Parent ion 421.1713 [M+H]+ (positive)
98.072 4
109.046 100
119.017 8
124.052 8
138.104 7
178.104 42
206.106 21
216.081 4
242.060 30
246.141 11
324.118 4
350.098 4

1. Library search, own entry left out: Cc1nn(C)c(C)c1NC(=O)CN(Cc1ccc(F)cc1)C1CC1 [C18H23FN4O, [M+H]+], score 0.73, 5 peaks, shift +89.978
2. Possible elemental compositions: C22H26ClF5 (-0.7 ppm), C11H26ClFN8O6 (-1.8 ppm), C20H25FN4O3S (+2.1 ppm), C19H28Cl2F2N4 (-4.5 ppm), C15H29ClF3N4O2P (-6.8 ppm); 174 CHNOPSFCl formulas within 10 ppm
3. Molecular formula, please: C20H25FN4O3S
4. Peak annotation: 350.098 C16H17FN3O3S+, 178.104 C11H13FN+, 119.017 C4H7O2S+, 109.046 C7H6F+, 98.072 C4H8N3+
5. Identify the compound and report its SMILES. Cc1cc(NC(=O)CN(Cc2cccc(F)c2)C2CC2)n(C2CCS(=O)(=O)C2)n1
6. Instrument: Bruker timsTOF Pro 2
7. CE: 40 eV
8. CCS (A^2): 197.3
